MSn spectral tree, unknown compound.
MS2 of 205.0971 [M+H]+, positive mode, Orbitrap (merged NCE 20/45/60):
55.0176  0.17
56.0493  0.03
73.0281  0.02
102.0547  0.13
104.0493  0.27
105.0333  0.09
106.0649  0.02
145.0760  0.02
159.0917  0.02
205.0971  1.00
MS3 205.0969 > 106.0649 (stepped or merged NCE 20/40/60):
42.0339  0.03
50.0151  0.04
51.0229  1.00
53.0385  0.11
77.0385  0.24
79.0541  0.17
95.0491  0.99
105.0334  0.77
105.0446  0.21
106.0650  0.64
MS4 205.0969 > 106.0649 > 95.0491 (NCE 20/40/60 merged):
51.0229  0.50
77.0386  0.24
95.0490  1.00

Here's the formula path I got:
C11H13N2O2+ -(C4H5NO2)-> C7H8N+
Formula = C11H12N2O2
Smiles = O=C(O)C1CN=C(c2ccccc2)NC1
